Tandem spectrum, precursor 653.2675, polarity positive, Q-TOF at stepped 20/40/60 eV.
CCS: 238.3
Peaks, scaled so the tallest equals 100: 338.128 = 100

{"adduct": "[2M+Na]+", "neutral_mass": "315.1383", "formula": "C17H18FN3O2", "precursor_ion": "C34H36F2N6NaO4+", "fragments": "338.128 C17H18FN3NaO2+"}
